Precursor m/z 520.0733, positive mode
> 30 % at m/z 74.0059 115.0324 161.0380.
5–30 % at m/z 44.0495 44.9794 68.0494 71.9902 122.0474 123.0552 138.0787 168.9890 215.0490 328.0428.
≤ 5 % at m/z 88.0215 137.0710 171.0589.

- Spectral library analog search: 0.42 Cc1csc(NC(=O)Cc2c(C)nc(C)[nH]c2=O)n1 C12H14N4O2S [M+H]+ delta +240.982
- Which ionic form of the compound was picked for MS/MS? [M+H]+
- Mass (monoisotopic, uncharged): 519.0665
- Which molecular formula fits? C16H21N7O7S3
- Classification: Lactams / Beta lactams
- SMILES: COC1(NC(=O)CSCC(N)C(=O)O)C(=O)N2C(C(=O)O)=C(CSc3nnnn3C)CSC21
- Library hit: Cefminox
- MS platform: Orbitrap ID-X, MSn scans merged into one pseudo-MS2
- CE: stepped or merged NCE 15/20/40/60
